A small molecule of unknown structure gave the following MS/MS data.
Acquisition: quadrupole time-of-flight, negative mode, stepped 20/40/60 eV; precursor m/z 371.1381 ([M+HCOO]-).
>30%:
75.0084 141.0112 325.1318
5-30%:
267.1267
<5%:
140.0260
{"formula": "C16H23ClN2O3", "name": "2-(4-chloro-3-methylphenoxy)-N-[(4-hydroxy-1-methylpiperidin-4-yl)methyl]acetamide", "smiles": "C1CC(O)(CNC(=O)COc2ccc(Cl)c(C)c2)CCN1C"}
